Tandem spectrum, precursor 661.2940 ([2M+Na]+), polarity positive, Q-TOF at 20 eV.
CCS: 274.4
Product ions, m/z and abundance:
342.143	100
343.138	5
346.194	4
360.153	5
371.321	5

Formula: C16H21N3O4
Precursor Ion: C32H42N6NaO8+
